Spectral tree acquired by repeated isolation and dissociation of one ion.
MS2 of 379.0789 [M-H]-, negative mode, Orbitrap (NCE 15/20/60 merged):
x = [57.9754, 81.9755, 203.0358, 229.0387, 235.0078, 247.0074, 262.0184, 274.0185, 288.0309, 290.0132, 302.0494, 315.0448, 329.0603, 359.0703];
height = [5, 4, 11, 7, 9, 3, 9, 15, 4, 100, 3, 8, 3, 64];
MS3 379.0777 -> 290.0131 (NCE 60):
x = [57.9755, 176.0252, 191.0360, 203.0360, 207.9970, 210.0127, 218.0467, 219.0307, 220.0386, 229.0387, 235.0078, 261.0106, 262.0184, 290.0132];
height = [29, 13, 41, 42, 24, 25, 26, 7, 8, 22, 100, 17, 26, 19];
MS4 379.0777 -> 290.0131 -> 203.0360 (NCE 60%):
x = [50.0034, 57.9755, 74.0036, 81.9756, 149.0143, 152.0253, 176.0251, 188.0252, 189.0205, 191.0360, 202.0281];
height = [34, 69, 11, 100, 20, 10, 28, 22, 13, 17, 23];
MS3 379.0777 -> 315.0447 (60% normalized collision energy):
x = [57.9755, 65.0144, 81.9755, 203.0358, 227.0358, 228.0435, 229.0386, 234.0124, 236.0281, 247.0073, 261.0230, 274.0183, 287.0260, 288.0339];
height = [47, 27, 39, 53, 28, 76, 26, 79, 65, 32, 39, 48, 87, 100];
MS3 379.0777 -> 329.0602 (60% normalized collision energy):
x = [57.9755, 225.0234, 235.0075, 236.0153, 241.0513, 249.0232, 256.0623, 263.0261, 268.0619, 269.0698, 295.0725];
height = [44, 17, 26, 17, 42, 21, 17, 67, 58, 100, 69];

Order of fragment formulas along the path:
C18H12FN6OS- -(C2H5FO)-> C16H7N6S-
Formula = C18H13FN6OS
Smiles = C1COCCN1c1sc(-c2ncn[nH]2)c(-c2ccc(C#N)cc2F)c1C#N
